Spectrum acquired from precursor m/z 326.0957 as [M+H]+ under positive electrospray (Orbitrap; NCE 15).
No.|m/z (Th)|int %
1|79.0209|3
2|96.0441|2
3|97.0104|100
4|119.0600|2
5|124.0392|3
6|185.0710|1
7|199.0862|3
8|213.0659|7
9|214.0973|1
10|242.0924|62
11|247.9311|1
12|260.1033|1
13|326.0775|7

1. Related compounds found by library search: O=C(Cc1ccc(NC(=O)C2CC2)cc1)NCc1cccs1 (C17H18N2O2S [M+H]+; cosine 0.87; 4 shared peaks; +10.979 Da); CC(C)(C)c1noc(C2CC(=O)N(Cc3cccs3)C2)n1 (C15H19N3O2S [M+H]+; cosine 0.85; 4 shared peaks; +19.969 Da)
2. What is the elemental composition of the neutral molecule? C17H15N3O2S
3. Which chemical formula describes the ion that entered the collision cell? C17H16N3O2S+
4. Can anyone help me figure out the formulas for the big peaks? 242.0924 C13H12N3O2+; 213.0659 C12H9N2O2+; 97.0104 C5H5S+
5. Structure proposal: O=C1CC(c2nc(-c3ccccc3)no2)CN1Cc1cccs1
